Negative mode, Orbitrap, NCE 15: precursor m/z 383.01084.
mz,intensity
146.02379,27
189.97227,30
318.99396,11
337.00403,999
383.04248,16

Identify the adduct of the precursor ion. [M+HCOO]-. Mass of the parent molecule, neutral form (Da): 338.0128. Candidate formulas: C14H11ClN2O4S (-0.5 ppm), C14H8ClF5O2 (-2.0 ppm), C8H12ClN6O3PS (+2.6 ppm); 67 CHNOPSFCl formulas within 5 ppm. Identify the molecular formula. C14H11ClN2O4S. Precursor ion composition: C15H12ClN2O6S-. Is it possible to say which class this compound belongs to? Organoheterocyclic compounds > Isoindoles and derivatives > Isoindolines. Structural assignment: NS(=O)(=O)c1cc(C2(O)NC(=O)c3ccccc32)ccc1Cl. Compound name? chlorthalidone.
